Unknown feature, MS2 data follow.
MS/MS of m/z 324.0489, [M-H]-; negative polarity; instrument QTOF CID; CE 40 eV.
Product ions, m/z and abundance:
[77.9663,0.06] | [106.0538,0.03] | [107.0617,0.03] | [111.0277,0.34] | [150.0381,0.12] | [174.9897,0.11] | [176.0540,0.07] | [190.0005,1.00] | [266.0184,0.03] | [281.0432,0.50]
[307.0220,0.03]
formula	C13H15N3O3S2
smiles	CCc1ccc(S(=O)(=O)Nc2cccc(NC(N)=O)c2)s1
